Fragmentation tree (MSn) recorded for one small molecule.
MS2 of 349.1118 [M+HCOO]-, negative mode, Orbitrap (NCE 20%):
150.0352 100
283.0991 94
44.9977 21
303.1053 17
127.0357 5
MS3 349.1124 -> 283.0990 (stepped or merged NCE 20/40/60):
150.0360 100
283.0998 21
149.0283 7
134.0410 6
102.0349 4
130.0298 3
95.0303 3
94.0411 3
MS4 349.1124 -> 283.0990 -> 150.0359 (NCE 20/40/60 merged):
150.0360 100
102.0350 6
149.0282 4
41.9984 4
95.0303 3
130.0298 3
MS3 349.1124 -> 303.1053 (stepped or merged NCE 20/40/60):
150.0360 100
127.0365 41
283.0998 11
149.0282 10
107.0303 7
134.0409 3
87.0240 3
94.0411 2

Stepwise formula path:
C16H15F2N4O3- -(CH3FO2)-> C15H12FN4O- -(C7H7N3)-> C8H5FNO-
C16H15F2N4O3- -(CH2O2)-> C15H13F2N4O-
Question: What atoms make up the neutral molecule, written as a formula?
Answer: C15H14F2N4O
Question: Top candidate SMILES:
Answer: O=C(Cc1ccc(F)cc1F)NC1CN(c2cnccn2)C1
